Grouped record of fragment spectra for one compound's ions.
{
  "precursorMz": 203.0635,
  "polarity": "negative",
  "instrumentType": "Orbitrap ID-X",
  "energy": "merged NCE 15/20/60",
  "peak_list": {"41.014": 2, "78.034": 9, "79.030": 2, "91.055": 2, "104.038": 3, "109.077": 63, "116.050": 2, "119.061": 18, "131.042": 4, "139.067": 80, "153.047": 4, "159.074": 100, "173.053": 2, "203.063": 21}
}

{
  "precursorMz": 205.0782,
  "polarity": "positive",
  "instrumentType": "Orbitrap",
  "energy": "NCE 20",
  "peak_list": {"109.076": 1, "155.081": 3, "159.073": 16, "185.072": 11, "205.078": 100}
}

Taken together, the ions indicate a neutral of 204.0708 from 203.0635 as [M-H]-; 204.0709 from 205.0782 as [M+H]+.
formula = C8H10F2N2O2
fragments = from the [M+H]+ precursor, 185.072 C8H10FN2O2+; 159.073 C7H9F2N2+
smiles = Cc1nn(C(F)F)c(C)c1CC(=O)O
name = 2-[1-(difluoromethyl)-3,5-dimethyl-1H-pyrazol-4-yl]acetic acid
